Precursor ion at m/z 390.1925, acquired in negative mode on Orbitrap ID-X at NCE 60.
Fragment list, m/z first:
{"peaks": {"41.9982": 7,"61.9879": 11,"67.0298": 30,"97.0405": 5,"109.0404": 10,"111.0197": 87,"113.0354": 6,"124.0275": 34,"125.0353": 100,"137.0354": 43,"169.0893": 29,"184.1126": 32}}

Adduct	[M-H]-
Formula	C22H25N5O2
Groups	lactam; aniline nitrogen; benzene ring; piperazine; pyrrolidine; imidazole
Smiles	C=CC(C)(C)C12CC3C(=O)NC(Cc4cnc[nH]4)C(=O)N3C1Nc1ccccc12
Name	3,12-Dihydroroquefortine
Main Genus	Penicillium
